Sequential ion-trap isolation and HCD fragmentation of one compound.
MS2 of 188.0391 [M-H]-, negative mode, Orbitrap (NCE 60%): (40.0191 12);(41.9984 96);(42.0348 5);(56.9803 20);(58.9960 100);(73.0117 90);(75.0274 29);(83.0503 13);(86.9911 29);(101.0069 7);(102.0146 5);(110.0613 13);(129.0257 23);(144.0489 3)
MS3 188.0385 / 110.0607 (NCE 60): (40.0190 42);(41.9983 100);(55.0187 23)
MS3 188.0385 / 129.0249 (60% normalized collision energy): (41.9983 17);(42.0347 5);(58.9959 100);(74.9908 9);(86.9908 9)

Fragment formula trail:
C7H10NO3S-, minus CH2O2S gives C6H8NO-
C7H10NO3S-, minus C2H3O2 gives C5H7NOS-
Which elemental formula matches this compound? C7H11NO3S
Structure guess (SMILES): CC1(C)SCC(C(=O)O)NC1=O
